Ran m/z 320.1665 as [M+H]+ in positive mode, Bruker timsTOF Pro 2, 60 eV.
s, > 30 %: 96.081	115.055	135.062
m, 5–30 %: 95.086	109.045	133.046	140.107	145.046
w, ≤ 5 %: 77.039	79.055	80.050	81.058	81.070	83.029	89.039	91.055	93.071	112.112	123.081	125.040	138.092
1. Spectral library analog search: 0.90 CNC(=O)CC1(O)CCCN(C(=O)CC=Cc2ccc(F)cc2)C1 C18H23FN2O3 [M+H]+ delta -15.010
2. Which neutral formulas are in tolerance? C18H22FNO3 (+2.7 ppm), C15H27Cl2N3 (+3.2 ppm), C13H25N3O4S (+8.3 ppm), C13H20F3N5O (-8.7 ppm); 26 CHNOPSFCl formulas within 10 ppm
3. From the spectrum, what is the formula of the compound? C18H22FNO3
4. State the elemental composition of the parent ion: C18H23FNO3+
5. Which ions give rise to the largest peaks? 135.062 C9H8F+; 115.055 C9H7+; 96.081 C6H10N+
6. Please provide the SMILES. c1cc(F)ccc1C=CCC(=O)N1CCCC(CCC(=O)O)C1
